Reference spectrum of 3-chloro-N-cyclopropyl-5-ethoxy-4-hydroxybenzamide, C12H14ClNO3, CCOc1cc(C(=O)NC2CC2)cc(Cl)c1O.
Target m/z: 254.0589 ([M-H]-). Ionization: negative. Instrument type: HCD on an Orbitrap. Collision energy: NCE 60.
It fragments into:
41.998 81 CNO-
65.003 67 C4HO-
69.034 24 C4H5O-
81.034 17
97.029 21
105.021 100
118.029 26
133.016 26 C7H3NO2-
141.982 30 C6H3ClO2-
142.990 46 C6H4ClO2-
146.024 15 C8H4NO2-
149.011 21 C7H3NO3-
155.998 15 C7H5ClO2-
160.040 25 C9H6NO2-
189.042 11 C10H7NO3-
225.019 18 C10H8ClNO3-
